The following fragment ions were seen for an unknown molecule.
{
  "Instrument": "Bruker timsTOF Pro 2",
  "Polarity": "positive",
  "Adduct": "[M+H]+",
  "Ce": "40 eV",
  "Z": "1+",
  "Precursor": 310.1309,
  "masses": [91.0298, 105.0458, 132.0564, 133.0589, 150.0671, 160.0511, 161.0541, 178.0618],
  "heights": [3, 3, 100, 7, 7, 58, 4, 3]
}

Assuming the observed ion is [M+H]+, M is 310.1309 - 1.0073 = 309.1236 Da.
Even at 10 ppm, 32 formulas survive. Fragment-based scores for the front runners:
C13H16FN5O3 -0.3 ppm, 100%
C16H15N5O2 +3.4 ppm, 98%
C10H17F2N5O4 -4.0 ppm, 100%
C11H21FN3O4P -5.7 ppm, 100%
Coverage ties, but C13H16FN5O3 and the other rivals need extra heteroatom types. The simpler C16H15N5O2 is right (+3.4 ppm; RDBE 12).
MS2 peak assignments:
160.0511 C8H6N3O+, loss of C8H10N2O
132.0564 C7H6N3+, loss of C9H10N2O2
For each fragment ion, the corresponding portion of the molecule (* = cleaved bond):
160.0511 *C(=O)c1ccnc2c1ncn2C
132.0564 *c1ccnc2c1ncn2C
Note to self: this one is CC1CN(C(=O)c2ccnc3c2ncn3C)c2cccnc2O1, C16H15N5O2.
